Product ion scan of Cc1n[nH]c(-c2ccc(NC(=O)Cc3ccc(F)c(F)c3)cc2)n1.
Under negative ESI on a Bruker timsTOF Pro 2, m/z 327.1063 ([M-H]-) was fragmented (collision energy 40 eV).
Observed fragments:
- mz 199.0628 rel_int 100 assignment C10H7N4O-
- mz 127.0367 rel_int 57 assignment C7H5F2-
- mz 172.0759 rel_int 39
- mz 107.0303 rel_int 11 assignment C7H4F-
- mz 156.0328 rel_int 5
- mz 129.0461 rel_int 5 assignment C8H5N2-
- mz 327.1060 rel_int 4 assignment C17H13F2N4O-
- mz 153.0160 rel_int 4 assignment C8H3F2O-
Collision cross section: 182.1
